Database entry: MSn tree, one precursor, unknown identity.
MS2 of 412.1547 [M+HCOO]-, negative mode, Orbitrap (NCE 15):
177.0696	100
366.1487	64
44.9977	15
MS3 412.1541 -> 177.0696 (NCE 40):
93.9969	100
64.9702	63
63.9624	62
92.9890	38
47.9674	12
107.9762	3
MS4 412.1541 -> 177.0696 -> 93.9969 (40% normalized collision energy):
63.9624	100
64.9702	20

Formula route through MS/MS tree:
C18H26N3O6S- -(C12H13NO4)-> C6H13N2O2S- -(C5H9N)-> CH4NO2S-
Empirical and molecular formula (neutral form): C17H25N3O4S. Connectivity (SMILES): CNS(=O)(=O)C1CCN(C(=O)NC2COc3c(C)cccc3C2)CC1.
